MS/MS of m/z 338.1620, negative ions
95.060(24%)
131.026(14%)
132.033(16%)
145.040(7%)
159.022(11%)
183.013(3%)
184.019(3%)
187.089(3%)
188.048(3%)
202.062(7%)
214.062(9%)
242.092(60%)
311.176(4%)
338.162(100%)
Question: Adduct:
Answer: [M-H]-
Question: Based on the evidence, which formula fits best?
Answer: C18H21N5O2
Question: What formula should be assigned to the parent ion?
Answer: C18H20N5O2-
Question: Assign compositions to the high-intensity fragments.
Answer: 242.092 C13H12N3O2-; 214.062 C11H8N3O2-; 202.062 C10H8N3O2-; 145.040 C8H5N2O-; 131.026 C7H3N2O-; 95.060 C5H7N2-
Question: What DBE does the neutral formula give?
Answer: 11
Question: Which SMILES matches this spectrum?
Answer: CCc1nccn1C1CCCN(C(=O)c2ccc3[nH]c(=O)[nH]c3c2)C1
Question: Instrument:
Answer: Bruker timsTOF Pro 2
Question: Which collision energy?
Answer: 40 eV
Question: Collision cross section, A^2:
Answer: 201.0
